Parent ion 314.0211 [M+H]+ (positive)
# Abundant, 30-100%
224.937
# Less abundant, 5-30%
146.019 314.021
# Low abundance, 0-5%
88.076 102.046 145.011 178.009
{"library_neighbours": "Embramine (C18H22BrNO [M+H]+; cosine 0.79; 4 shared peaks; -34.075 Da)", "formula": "C13H16BrNOS", "smiles": "c1cc(Br)c2scc(CN(CC)CCO)c2c1", "instrument": "Orbitrap ID-X", "collision_energy": "stepped or merged NCE 20/30/60"}
